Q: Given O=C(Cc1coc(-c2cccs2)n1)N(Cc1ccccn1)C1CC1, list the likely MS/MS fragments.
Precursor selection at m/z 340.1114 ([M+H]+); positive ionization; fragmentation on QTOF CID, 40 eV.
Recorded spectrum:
mz,RelativeIntensity,annotation
83.013,100,
92.050,150,C6H6N+
93.058,102,C6H7N+
94.065,28,C6H8N+
109.011,170,
110.990,66,
117.058,21,C8H7N+
132.081,80,C9H10N+
136.022,68,C7H6NS+
149.108,334,C9H13N2+
164.017,47,C8H6NOS+
192.012,1000,C9H6NO2S+
Ion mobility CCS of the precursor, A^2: 172.2
